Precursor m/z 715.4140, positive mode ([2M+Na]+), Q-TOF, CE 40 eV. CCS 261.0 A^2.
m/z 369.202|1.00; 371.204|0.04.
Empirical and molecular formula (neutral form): C17H26N6O2
Which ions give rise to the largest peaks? 369.202 C17H26N6NaO2+
